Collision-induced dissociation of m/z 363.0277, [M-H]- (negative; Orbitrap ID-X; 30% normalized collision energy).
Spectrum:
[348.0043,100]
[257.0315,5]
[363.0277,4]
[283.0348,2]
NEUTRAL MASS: 364.0352
FORMULA: C16H13FN2O3S2
PRECURSOR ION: C16H12FN2O3S2-
SMILES: C[S+]([O-])c1cccc(NS(=O)(=O)c2ccc(F)c3ncccc23)c1
